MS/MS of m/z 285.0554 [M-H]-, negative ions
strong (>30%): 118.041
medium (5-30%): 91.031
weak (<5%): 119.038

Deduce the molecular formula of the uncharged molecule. C14H11ClN4O. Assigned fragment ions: 118.041 C6H4N3-. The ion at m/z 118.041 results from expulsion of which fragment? C8H6ClNO. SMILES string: Cc1ccc(NC(=O)c2ccc3nncn3c2)cc1Cl. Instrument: Bruker timsTOF Pro 2. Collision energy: 40 eV. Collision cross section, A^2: 166.3.
